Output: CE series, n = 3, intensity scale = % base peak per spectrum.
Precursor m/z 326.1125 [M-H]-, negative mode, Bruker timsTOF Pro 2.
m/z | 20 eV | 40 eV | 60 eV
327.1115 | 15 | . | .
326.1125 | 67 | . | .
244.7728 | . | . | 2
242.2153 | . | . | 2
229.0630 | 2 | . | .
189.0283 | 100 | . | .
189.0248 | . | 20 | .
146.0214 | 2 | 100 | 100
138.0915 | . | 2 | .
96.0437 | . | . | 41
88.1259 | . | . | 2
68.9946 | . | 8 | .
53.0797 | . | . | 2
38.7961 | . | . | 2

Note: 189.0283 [C7H4F3N2O-] is the top peak at low CE, replaced by 146.0214 [C6H3F3N-] once the energy is high.
fragments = 189.0283 C7H4F3N2O-; 146.0214 C6H3F3N-; 96.0437 C5H6NO-
formula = C15H16F3N3O2
smiles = Cc1noc(C)c1C(C)(C)NC(=O)c1ccc(C(F)(F)F)nc1
name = N-[2-(3,5-dimethyl-1,2-oxazol-4-yl)propan-2-yl]-6-(trifluoromethyl)pyridine-3-carboxamide
